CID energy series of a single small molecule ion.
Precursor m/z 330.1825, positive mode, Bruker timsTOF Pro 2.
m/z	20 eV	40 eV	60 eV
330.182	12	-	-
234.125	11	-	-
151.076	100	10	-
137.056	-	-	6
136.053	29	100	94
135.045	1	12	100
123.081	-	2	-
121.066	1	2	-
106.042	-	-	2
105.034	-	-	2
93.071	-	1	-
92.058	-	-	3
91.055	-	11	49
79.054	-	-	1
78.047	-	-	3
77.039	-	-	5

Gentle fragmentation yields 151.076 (C9H11O2+) as the main ion, while stronger fragmentation makes 135.045 (C8H7O2+) the main ion.
Adduct	[M+H]+
Fragments	234.125 C12H16N3O2+; 151.076 C9H11O2+; 135.045 C8H7O2+; 91.055 C7H7+
Formula	C18H23N3O3
Smiles	COc1cccc(Cn2nccc2NC(=O)C2CCCC2)c1OC
